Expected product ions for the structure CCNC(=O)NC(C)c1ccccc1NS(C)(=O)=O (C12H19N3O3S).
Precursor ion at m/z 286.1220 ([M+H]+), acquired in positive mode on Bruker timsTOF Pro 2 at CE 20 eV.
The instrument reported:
Peak m/z: 89.072,119.074,198.059
norm. int.: 5.4,100.0,61.4
Ion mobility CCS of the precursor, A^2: 163.3
